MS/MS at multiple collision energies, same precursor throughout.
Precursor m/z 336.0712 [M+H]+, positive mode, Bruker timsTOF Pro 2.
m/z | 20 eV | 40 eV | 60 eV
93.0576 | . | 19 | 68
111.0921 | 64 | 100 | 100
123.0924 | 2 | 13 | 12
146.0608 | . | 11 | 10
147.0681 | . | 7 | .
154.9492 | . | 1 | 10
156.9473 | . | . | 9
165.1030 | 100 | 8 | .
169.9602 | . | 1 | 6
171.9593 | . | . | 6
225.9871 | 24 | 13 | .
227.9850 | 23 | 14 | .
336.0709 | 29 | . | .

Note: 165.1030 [C9H13N2O+] is the top peak at low CE, replaced by 111.0921 [C6H11N2+] once the energy is high.
Q: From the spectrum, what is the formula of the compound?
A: C15H18BrN3O
Q: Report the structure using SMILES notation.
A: Cc1nn(CCC(=O)Nc2ccc(Br)cc2)c(C)c1C
